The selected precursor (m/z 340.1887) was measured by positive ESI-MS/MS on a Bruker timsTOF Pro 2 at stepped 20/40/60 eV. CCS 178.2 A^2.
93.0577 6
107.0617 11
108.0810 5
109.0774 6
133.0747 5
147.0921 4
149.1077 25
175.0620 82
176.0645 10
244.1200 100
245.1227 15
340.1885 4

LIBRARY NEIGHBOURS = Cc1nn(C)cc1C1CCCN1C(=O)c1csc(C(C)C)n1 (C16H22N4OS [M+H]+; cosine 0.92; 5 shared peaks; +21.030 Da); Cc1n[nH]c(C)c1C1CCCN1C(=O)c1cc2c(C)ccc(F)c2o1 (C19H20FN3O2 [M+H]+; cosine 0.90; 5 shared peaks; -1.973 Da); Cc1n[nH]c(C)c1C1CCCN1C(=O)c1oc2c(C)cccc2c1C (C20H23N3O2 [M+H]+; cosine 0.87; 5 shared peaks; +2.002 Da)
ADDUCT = [M+H]+
NEUTRAL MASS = 339.1808
FORMULA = C17H21N7O
SMILES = Cc1cc(C)n2nc(C(=O)N3CCCC3c3cn(C)nc3C)nc2n1
NAME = 4-(1-{5,7-dimethyl-[1,2,4]triazolo[1,5-a]pyrimidine-2-carbonyl}pyrrolidin-2-yl)-1,3-dimethyl-1H-pyrazole
